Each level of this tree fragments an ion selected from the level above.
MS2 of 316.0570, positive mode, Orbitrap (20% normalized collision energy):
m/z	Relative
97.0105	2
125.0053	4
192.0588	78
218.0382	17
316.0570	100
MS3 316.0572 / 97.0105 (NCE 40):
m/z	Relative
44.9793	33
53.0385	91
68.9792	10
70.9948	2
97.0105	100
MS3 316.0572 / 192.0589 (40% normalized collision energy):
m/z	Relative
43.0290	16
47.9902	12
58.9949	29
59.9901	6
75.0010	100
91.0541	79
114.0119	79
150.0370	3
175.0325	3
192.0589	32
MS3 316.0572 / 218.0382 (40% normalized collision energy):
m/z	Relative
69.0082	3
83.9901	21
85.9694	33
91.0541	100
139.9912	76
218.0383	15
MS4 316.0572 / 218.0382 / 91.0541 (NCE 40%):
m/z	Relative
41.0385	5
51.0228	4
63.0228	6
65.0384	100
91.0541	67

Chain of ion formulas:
C15H14N3OS2+, minus C10H9N3OS gives C5H5S+
C15H14N3OS2+, minus C6H4OS gives C9H10N3S+
C15H14N3OS2+, minus C5H6S gives C10H8N3OS+, minus C3HN3OS gives C7H7+
{"adduct": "[M+H]+", "formula": "C15H13N3OS2", "smiles": "c1ccsc1CC(=O)Nc1nnc(Cc2ccccc2)s1", "name": "N-(5-benzyl-1,3,4-thiadiazol-2-yl)-2-(thiophen-2-yl)acetamide"}
